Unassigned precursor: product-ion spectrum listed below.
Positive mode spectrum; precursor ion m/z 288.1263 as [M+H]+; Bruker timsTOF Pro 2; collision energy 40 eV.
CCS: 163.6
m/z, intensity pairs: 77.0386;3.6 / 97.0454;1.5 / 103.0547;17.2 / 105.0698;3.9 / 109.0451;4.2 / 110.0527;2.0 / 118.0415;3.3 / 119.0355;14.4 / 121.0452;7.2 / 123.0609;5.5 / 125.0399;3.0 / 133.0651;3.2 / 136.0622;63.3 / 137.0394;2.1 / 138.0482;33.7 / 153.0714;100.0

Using [M+H]+, the arithmetic 288.1263 - 1.0073 gives 287.1190 Da for M.
Mass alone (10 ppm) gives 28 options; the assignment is C14H14FN5O, error +2.7 ppm, RDBE 10.
Interpreting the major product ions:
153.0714 C9H10FO+, loss of C5H5N5
136.0622 C5H6N5+, loss of C9H9FO; protonated adenine
123.0609 C8H8F+, loss of C6H7N5O
121.0452 C8H6F+, loss of C6H9N5O
119.0355 C5H3N4+, loss of C9H12FNO
109.0451 C7H6F+, loss of C7H9N5O; fluorobenzyl
105.0698 C8H9+, loss of C6H6FN5O
103.0547 C8H7+, loss of C6H8FN5O
77.0386 C6H5+, loss of C8H10FN5O; phenyl
Explained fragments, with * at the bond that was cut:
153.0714 *C(C)c1ccc(OC)c(F)c1
136.0622 *Nc1ncnc2nc[nH]c12
123.0609 *c1ccc(C(*)C)cc1F
121.0452 *c1ccc(C(*)C)cc1F
Taken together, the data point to N-[1-(3-fluoro-4-methoxyphenyl)ethyl]-7H-purin-6-amine (C14H14FN5O; COc1ccc(C(C)Nc2ncnc3nc[nH]c23)cc1F).
